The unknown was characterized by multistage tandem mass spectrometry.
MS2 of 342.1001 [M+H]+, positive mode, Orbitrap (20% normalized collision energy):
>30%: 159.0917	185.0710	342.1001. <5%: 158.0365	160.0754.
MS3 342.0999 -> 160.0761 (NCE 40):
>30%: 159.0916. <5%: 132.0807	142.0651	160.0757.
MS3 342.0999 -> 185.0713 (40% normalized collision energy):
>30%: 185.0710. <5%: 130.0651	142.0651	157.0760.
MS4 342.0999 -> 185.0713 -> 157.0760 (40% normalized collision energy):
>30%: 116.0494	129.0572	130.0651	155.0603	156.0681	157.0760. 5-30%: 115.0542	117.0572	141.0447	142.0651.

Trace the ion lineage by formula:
C18H17ClN3O2+ -(C7H8ClNO)-> C11H9N2O+ -(CO)-> C10H9N2+
FORMULA	C18H16ClN3O2
SMILES	COc1ccc(Cl)cc1NC(=O)Nc1cc(C)nc2ccccc12
